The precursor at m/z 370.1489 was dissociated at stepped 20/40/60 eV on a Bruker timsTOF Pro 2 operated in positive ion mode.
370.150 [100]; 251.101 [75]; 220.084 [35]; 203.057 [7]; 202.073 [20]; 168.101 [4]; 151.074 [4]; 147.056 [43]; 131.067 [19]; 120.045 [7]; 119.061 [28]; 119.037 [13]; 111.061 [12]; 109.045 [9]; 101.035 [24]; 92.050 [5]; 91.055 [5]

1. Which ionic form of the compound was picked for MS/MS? [M+H]+
2. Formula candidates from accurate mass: C8H20ClF4N9O (+0.2 ppm), C16H18F3N5O2 (+1.0 ppm), C14H29ClN3O2PS (+2.6 ppm), C16H30Cl2NO2P (+6.8 ppm), C9H23F3N5O5P (+7.4 ppm); 76 CHNOPSFCl formulas within 10 ppm
3. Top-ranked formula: C16H18F3N5O2
4. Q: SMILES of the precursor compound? O=C(Cn1nnn(-c2ccccc2)c1=O)NC1CCC(C(F)(F)F)CC1
5. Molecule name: 2-(5-oxo-4-phenyl-4,5-dihydro-1H-1,2,3,4-tetrazol-1-yl)-N-[4-(trifluoromethyl)cyclohexyl]acetamide
